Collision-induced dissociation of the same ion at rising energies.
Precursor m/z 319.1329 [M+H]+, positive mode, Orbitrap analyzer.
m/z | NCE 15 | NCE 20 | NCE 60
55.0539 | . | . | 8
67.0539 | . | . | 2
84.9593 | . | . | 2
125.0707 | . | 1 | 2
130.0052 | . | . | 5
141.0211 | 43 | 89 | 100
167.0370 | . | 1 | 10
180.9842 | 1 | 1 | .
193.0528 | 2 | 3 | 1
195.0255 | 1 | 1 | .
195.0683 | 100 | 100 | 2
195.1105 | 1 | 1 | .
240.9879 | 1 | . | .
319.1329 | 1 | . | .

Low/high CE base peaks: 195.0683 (C10H12ClN2+) / 141.0211 (C6H6ClN2+).
Question: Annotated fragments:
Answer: 195.0683 C10H12ClN2+; 167.0370 C8H8ClN2+; 141.0211 C6H6ClN2+
Question: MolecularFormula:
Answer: C16H19ClN4O
Question: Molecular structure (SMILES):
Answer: CCc1cnc(OC2CCN(c3ncccc3Cl)CC2)nc1
